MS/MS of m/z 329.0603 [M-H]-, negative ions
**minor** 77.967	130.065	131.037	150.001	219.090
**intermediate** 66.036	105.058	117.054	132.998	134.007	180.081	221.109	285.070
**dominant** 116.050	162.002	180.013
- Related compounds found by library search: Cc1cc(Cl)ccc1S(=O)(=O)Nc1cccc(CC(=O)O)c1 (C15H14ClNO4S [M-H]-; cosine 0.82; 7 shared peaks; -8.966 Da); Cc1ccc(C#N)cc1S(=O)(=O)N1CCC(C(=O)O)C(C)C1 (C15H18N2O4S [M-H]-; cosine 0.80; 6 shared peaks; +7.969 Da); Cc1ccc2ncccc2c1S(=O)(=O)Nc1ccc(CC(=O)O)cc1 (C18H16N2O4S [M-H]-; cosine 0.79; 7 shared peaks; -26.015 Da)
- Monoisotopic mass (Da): 330.0674
- Best-fit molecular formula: C16H14N2O4S
- Annotated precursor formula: C16H13N2O4S-
- Canonical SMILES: N(c1cccc(CC(=O)O)c1)S(=O)(=O)c1cc(C#N)ccc1C
- MS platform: Bruker timsTOF Pro 2
- Which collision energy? 40 eV
- CCS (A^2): 172.7
